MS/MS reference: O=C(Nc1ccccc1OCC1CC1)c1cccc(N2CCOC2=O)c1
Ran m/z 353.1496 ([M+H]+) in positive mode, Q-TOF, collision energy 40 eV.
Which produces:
**>30%** 162.0554	190.0502
**5-30%** 91.0544	106.0653	134.0602
**<5%** 117.0575	118.0650
